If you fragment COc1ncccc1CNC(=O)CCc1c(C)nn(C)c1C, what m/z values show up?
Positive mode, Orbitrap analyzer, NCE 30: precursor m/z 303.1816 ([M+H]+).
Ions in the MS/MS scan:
S (30-100%): 122.0595 [C7H8NO+], 123.0911 [C7H11N2+]
M (5-30%): 94.0647 [C6H8N+], 110.0595 [C6H8NO+], 139.0860 [C7H11N2O+], 165.1018 [C9H13N2O+], 303.1816 [C16H23N4O2+]
W (0-5%): 108.0438 [C6H6NO+], 121.0880 [C8H11N+], 178.0860 [C10H12NO2+]
